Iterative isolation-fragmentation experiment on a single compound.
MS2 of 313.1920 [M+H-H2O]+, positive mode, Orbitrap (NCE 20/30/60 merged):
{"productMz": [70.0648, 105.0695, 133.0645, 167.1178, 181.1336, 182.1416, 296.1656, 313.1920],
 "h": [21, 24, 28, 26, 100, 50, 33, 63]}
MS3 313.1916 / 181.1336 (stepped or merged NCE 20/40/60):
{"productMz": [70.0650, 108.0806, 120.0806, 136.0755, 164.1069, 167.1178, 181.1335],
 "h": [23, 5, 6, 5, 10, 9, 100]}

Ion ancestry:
C19H25N2O2+, minus C9H8O gives C10H17N2O+
Q: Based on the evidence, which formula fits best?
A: C19H26N2O3
Q: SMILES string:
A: CC1(C)C2OCCCC2C1(N)C(=O)NC1c2ccccc2CC1O
